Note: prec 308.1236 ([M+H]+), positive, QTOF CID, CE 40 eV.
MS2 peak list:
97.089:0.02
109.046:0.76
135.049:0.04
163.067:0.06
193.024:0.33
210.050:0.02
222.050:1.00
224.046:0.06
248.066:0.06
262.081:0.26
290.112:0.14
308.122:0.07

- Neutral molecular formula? C15H18FN3OS
- Give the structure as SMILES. CC1CCN(c2nnc(Cc3ccc(F)cc3)s2)CC1O
